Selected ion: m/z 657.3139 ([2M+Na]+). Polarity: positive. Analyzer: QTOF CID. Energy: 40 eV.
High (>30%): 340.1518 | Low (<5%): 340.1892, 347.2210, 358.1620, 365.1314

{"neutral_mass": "317.1627", "formula": "C18H23NO4", "precursor_ion": "C36H46N2NaO8+", "fragments": "340.1518 C18H23NNaO4+"}
